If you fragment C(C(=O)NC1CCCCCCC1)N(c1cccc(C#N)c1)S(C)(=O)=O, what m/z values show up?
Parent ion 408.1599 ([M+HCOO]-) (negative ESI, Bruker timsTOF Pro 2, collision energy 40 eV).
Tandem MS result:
63.9624 / 2 O2S-; 78.9860 / 10 CH3O2S-; 102.0343 / 3 C7H4N-; 117.0543 / 3; 131.0608 / 8 C8H7N2-; 131.0649 / 2
157.0399 / 2 C9H5N2O-; 284.1775 / 100 C17H22N3O-; 285.1882 / 3
Ion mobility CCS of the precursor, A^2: 196.5
